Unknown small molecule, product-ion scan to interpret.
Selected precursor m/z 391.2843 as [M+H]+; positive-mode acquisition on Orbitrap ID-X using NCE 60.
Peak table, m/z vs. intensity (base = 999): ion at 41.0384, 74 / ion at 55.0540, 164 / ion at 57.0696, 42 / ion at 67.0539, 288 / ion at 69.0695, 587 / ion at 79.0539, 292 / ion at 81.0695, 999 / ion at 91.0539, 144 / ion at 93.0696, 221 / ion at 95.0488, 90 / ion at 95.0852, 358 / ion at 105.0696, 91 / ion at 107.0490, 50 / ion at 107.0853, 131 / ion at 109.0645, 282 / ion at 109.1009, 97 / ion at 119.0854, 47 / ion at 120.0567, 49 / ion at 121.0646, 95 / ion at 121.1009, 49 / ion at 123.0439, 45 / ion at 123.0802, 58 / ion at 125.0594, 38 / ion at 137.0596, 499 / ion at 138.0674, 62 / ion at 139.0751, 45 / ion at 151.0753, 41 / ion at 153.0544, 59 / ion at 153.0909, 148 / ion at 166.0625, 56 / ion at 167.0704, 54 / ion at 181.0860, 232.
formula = C24H38O4
class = Prenol lipids
smiles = COC1=C(OC)C(O)C(CC=C(C)CCC=C(C)CCC=C(C)C)C(C)C1=O
name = antroquinonol
